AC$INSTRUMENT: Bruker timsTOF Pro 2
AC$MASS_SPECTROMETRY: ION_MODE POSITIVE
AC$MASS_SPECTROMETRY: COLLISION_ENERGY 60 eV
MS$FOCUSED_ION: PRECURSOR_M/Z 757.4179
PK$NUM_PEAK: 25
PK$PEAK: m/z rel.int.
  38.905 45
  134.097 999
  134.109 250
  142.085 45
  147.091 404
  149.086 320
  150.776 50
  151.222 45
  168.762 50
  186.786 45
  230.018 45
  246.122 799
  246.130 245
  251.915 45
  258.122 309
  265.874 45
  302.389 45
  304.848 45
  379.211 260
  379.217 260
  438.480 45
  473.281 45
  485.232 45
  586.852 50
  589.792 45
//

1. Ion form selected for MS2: [2M+H]+
2. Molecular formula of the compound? C22H26N4O2
3. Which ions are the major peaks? 246.122 C13H16N3O2+; 147.091 C9H11N2+; 134.097 C9H12N+
4. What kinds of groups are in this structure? amide; lactam; benzene ring; pyridine; piperazine
5. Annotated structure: CCc1ccccc1N1CC(C(=O)N2CCN(c3ccccn3)CC2)CC1=O
6. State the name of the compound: 1-(2-ethylphenyl)-4-[4-(pyridin-2-yl)piperazine-1-carbonyl]pyrrolidin-2-one
